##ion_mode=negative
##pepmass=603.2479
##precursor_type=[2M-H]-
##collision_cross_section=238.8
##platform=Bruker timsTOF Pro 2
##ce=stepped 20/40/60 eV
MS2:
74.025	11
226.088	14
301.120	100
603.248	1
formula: C16H18N2O4
smiles: N(CC(=O)O)C(=O)Cc1ccc(NC(=O)C2CC=CC2)cc1
